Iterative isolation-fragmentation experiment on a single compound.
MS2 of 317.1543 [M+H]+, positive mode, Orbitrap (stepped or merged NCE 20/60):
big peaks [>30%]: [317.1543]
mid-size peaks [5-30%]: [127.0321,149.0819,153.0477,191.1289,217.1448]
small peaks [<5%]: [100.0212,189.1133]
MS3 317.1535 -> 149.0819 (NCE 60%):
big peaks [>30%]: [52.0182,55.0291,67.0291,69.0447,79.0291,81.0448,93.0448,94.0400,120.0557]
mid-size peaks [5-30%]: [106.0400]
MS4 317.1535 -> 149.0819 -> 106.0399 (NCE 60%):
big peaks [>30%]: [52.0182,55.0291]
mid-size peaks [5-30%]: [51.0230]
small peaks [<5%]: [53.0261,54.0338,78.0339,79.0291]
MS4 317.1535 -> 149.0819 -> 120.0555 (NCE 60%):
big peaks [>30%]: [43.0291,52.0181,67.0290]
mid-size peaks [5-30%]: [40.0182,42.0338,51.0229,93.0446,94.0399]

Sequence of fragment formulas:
C15H21N6S+ -(C8H12N2S)-> C7H9N4+ -(C2H5N)-> C5H4N3+
C15H21N6S+ -(C8H12N2S)-> C7H9N4+ -(CH3N)-> C6H6N3+
Molecular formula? C15H20N6S. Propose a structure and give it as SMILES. c1cc(N2CCN(c3nccs3)CC2)nc(N2CCCC2)n1.
